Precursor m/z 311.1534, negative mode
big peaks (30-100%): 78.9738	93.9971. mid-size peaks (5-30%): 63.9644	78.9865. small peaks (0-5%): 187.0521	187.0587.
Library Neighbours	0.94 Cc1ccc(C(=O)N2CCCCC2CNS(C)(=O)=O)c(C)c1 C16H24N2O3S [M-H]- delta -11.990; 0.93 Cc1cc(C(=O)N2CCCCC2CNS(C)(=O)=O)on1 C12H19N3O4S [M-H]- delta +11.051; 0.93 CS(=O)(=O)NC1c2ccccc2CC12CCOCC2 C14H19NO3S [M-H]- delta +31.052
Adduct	[M-H]-
Candidate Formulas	C14H24N4O2S (-4.2 ppm), C17H20N4O2 (+6.6 ppm), C13H25FO7 (+7.2 ppm), C11H25FN4O3S (-7.9 ppm), C14H24ClF3N2 (+8.5 ppm); 30 CHNOPSFCl formulas within 10 ppm
Formula	C14H24N4O2S
Fragments	93.9971 CH4NO2S-, 78.9865 CH3O2S-, 78.9738 HNO2S-
Rdbe	5
Groups	tertiary amine; sulfonamide; piperidine; pyrazole
Smiles	Cn1nccc1C1C(CNS(C)(=O)=O)CCCN1C1CC1
Name	N-{[(2R,3S)-1-cyclopropyl-2-(1-methyl-1H-pyrazol-5-yl)piperidin-3-yl]methyl}methanesulfonamide
Instrument	Bruker timsTOF Pro 2
Collision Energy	60 eV
Ccs	173.2
